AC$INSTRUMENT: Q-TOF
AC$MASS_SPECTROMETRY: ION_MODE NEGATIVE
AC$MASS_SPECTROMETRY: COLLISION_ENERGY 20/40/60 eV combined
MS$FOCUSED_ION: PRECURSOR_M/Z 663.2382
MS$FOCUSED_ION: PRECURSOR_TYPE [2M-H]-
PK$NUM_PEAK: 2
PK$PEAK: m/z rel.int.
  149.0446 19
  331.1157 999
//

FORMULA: C14H16N6O4
RDBE: 10
